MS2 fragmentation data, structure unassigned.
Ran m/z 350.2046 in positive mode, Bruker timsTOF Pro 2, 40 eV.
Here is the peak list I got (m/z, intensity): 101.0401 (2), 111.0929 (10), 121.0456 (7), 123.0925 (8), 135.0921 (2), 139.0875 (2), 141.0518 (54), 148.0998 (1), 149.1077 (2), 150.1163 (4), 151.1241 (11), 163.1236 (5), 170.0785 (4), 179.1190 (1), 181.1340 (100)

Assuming [M+H]+, subtracting the adduct gives 350.2046 - 1.0073 = 349.1973 Da for the neutral.
10 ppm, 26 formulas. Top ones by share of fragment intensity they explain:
C14H23N9O2 -0.4 ppm, 97%
C16H26F3N3O2 -1.1 ppm, 97%
C19H25F2N3O +2.2 ppm, 100%
C11H24FN9O3 -3.7 ppm, 97%
C12H22F3N9 +6.6 ppm, 99%
Consensus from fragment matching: C19H25F2N3O (+2.2 ppm error, RDBE 8).
Explained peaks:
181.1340 C10H17N2O+, loss of C9H9F2N
170.0785 C9H10F2N+, loss of C10H16N2O
141.0518 C8H7F2+, loss of C11H19N3O
111.0929 C6H11N2+, loss of C13H15F2NO
Substructures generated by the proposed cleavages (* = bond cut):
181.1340 *C1CCOC1c1c(C)nn(C)c1C
170.0785 *CNC(C)c1cc(F)ccc1F
141.0518 *C(C)c1cc(F)ccc1F
111.0929 *c1c(C)nn(C)c1C
With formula C19H25F2N3O, the structure that explains the spectrum is Cc1nn(C)c(C)c1C1OCCC1CNC(C)c1cc(F)ccc1F.
Stereo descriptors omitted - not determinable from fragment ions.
